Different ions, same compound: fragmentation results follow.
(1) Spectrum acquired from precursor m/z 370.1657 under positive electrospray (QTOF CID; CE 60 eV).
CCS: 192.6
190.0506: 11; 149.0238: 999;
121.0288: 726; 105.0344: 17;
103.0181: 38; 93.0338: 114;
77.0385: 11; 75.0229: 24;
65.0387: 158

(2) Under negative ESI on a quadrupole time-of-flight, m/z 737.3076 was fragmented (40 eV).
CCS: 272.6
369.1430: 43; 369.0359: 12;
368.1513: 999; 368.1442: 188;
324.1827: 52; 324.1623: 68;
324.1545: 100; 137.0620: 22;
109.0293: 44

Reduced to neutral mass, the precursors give 369.1584 from 370.1657 as [M+H]+, 369.1574 from 737.3076 as [2M-H]-.
{"formula": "C21H23NO5", "fragments": "from the [M+H]+ precursor, 149.0238 C8H5O3+; 121.0288 C7H5O2+; 103.0181 C7H3O+; 93.0338 C6H5O+; 65.0387 C5H5+", "smiles": "CCOc1ccccc1OC1CCN(C(=O)c2ccc(C(=O)O)cc2)CC1", "name": "4-[4-(2-ethoxyphenoxy)piperidine-1-carbonyl]benzoic acid"}
